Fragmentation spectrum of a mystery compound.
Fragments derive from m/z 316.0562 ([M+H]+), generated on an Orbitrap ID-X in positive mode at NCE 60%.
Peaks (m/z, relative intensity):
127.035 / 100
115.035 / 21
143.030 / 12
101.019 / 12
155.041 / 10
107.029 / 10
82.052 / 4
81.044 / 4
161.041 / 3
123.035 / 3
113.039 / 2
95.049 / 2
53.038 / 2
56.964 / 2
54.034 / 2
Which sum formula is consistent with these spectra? C12H11F2N3O3S. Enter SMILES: Cc1cc(F)c(S(=O)(=O)Nc2nnc(C3CC3)o2)cc1F.
